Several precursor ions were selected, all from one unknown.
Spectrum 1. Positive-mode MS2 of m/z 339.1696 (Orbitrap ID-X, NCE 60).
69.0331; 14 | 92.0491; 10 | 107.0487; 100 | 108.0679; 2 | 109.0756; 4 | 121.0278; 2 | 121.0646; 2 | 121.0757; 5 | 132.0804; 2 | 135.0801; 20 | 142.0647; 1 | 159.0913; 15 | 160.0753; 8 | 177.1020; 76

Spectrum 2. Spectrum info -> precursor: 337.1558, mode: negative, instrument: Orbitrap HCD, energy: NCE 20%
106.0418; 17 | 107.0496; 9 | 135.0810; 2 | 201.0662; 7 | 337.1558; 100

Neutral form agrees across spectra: 338.1623 from 339.1696 as [M+H]+; 338.1631 from 337.1558 as [M-H]-.
Formula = C20H22N2O3
Fragments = from the [M+H]+ precursor, 177.1020 C10H13N2O+, 159.0913 C10H11N2+, 135.0801 C9H11O+, 107.0487 C7H7O+, 69.0331 C4H5O+
Smiles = CCOc1ccc(CC(=O)Nc2cccc(N3CCCC3=O)c2)cc1
